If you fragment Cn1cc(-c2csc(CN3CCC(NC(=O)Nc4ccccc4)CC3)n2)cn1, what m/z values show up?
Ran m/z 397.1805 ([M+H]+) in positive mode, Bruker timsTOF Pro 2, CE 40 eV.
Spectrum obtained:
| M/Z | intensity | ion |
| --- | --- | --- |
| 70.066 | 39 | C4H8N+ |
| 113.108 | 15 | C6H13N2+ |
| 138.025 | 32 | C6H6N2S+ |
| 139.087 | 47 | C7H11N2O+ |
| 178.044 | 100 | C8H8N3S+ |
| 189.103 | 33 | C11H13N2O+ |
| 232.145 | 18 | C13H18N3O+ |
| 304.123 | 3 | C14H18N5OS+ |
Collision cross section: 201.0
